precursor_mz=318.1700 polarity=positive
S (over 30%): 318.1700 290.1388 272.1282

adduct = [M+H]+
neutral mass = 317.1627
formula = C18H23NO4
groups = ester, benzene ring, pyridine
smiles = c1cccc2c(O)c(C(=O)OCC)c(=O)n(CCCCCC)c12
name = Ethyl 1-hexyl-4-hydroxy-2-oxo-1,2-dihydro-3-quinolinecarboxylate
instrument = Orbitrap ID-X
collision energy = 20% (normalized)
